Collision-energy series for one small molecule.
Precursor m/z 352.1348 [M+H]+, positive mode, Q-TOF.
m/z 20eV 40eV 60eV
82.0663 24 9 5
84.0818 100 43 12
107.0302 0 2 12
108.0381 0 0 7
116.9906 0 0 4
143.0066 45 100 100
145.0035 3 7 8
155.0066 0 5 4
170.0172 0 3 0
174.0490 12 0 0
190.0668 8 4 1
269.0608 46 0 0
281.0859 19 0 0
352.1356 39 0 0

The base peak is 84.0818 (C5H10N+) when the collision energy is low and 143.0066 (C7H5ClF+) when it is high.
Determine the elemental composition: C16H19ClFN5O. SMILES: n1nc(C(=O)N(C)Cc2ccc(F)cc2Cl)cn1C1CCNCC1.
